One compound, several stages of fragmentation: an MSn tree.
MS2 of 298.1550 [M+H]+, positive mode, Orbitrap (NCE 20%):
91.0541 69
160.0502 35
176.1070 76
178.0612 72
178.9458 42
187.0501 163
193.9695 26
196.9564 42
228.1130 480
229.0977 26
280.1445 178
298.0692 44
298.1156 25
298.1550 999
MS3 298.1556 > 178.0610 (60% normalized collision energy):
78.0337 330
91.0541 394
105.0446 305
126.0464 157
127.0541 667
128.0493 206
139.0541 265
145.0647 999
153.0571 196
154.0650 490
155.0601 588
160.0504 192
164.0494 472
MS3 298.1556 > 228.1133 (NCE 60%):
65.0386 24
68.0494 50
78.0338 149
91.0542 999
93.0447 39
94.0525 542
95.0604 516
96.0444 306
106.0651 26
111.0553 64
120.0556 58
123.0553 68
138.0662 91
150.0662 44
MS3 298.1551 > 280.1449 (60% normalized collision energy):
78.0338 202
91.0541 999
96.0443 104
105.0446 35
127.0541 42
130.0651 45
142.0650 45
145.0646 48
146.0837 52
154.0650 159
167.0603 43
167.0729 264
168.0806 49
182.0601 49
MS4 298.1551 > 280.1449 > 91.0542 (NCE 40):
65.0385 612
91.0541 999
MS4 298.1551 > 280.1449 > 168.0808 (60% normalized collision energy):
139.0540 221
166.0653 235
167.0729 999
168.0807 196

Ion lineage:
C17H20N3O2+ -(C9H12)-> C8H8N3O2+
C17H20N3O2+ -(C4H6O)-> C13H14N3O+
C17H20N3O2+ -(H2O)-> C17H18N3O+ -(C10H11N3O)-> C7H7+
Q: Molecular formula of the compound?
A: C17H19N3O2
Q: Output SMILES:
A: CC(C)C(=O)Nc1cc(C(=O)NCc2ccccc2)ccn1
